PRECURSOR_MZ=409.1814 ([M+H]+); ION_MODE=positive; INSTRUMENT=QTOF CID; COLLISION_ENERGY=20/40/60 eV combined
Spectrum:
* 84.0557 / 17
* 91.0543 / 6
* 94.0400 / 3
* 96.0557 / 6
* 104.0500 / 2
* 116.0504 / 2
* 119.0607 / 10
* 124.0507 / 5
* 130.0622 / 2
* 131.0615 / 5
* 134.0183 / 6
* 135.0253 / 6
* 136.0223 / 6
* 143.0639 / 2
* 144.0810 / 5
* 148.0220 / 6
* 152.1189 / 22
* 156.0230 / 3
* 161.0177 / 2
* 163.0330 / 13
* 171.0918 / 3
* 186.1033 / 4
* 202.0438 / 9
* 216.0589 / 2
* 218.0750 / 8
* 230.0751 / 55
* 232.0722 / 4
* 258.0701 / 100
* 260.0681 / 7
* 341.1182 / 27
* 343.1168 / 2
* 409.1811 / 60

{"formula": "C21H24N6OS", "precursor_ion": "C21H25N6OS+", "smiles": "C1(n2nccc2NC(=O)CSc2nc(C3CC3)n(-c3ccccc3)n2)CCCC1", "name": "N-(1-cyclopentyl-1H-pyrazol-5-yl)-2-[(5-cyclopropyl-1-phenyl-1H-1,2,4-triazol-3-yl)sulfanyl]acetamide"}
